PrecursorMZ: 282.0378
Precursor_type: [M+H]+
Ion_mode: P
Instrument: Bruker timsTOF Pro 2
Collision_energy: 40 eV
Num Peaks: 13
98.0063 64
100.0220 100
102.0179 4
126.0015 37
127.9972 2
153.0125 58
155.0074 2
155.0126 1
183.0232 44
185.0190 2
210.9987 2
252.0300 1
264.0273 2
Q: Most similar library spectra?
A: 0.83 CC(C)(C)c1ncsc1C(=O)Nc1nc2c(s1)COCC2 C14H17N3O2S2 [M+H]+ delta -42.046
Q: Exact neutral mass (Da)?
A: 281.0293
Q: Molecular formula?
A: C11H11N3O2S2
Q: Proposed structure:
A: Cc1ncc(C(=O)Nc2nc3c(s2)COCC3)s1
